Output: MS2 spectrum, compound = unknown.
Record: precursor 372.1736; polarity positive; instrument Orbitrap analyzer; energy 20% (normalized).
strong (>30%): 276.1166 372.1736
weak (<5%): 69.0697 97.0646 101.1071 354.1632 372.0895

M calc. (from [M+H]+): 372.1736 - 1.0073 = 371.1663 Da
33 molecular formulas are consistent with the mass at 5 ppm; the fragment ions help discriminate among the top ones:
C12H29N5O4S2 +0.6 ppm, 100%
C12H21N9O5 -0.7 ppm, 100%
C20H25N3O2S -1.1 ppm, 100%
C14H24F3N3O5 -1.3 ppm, 100%
C17H23F2N3O4 +1.8 ppm, 100%
While C20H25N3O2S and C12H21N9O5 explain an equal share of the peaks, the assignment goes to C20H25N3O2S (-1.1 ppm, RDBE 10).
Which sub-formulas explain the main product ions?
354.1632 C20H24N3OS+, loss of water (H2O)
276.1166 C14H18N3OS+, loss of C6H8O
The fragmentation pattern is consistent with COc1ccccc1-c1nnc(C2CCN(C(=O)C3CCCC3)CC2)s1, formula C20H25N3O2S.
Caveat: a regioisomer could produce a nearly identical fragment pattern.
